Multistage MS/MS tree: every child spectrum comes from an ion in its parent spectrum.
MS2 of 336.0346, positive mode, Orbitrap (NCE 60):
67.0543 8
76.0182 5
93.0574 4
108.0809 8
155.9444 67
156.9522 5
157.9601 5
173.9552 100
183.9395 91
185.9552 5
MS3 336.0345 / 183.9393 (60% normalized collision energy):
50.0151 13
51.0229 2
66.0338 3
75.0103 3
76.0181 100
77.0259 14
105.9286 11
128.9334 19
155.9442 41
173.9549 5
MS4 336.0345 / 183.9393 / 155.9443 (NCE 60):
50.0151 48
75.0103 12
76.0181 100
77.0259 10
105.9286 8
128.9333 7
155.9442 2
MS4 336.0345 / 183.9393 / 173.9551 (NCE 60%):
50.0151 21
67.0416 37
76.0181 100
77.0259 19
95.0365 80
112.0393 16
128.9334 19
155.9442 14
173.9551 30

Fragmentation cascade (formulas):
C14H15BrN3O2+, minus C8H12N2O gives C6H3BrNO+, minus CO gives C5H3BrN+
Which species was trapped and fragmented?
[M+H]+
Which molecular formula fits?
C14H14BrN3O2
Elucidated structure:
Cc1cc(C2CCCN2C(=O)c2cncc(Br)c2)on1
Compound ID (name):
3-bromo-5-[2-(3-methyl-1,2-oxazol-5-yl)pyrrolidine-1-carbonyl]pyridine
